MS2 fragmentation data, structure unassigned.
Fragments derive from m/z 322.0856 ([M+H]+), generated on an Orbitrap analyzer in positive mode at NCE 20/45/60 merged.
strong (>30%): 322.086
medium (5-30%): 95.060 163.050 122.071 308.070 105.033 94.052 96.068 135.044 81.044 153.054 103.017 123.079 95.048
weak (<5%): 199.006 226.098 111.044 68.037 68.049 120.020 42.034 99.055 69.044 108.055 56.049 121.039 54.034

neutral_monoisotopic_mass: 321.0783
The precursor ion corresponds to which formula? C14H16N3O4S+
Label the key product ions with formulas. 308.070 C13H14N3O4S+, 122.071 C6H8N3+, 105.033 C7H5O+, 95.060 C5H7N2+, 94.052 C5H6N2+
How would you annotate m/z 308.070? C13H14N3O4S+
The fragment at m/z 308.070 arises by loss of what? CH2
Do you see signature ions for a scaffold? 105.033 = benzoyl
Identify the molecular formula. C14H15N3O4S
Rings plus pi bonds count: 9
List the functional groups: ester; methoxy; sulfonamide; benzene ring; pyrazole
Assigned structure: COC(=O)c1ccc(S(=O)(=O)N2CCn3nccc3C2)cc1
